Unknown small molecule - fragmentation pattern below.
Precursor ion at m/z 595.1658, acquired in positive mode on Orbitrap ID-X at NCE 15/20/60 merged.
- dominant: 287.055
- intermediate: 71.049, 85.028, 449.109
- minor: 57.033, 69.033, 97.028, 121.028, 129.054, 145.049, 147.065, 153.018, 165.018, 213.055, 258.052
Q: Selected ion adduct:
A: [M+H]+
Q: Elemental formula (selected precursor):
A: C27H31O15+
Q: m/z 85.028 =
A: C4H5O2+
Q: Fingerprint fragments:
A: 153.018 = flavonoid A-ring RDA ion (1,3A+)
Q: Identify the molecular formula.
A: C27H30O15
Q: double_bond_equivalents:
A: 13
Q: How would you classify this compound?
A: Phenylpropanoids and polyketides > Flavonoids > Flavonoid glycosides
Q: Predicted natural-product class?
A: Shikimates and Phenylpropanoids; Flavonoids
Q: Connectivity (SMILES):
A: CC1OC(OC2C(Oc3cc(O)c4c(=O)c(O)c(-c5ccc(O)cc5)oc4c3)OC(CO)C(O)C2O)C(O)C(O)C1O
Q: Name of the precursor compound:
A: kaempferol-7-O-hexosyl(1-2)deoxyhexoside
Q: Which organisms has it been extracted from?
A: Camellia sinensis
